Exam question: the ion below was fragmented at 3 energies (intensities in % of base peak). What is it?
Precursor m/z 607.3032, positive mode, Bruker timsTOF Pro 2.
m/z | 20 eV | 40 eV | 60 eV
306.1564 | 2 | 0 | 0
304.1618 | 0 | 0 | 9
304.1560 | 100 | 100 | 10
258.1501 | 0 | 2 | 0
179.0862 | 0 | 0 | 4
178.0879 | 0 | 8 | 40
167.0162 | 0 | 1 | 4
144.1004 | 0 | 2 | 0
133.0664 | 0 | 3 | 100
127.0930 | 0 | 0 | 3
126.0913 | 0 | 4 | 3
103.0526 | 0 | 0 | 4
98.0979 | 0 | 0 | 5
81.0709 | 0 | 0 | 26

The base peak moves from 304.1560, C17H22NO4+, at the lowest energy to 133.0664, C9H9O+, at the highest.
Adduct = [2M+H]+
Formula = C17H21NO4
Smiles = O=C(Cc1ccc2c(c1)CCO2)NC1CCC(C(=O)O)CC1
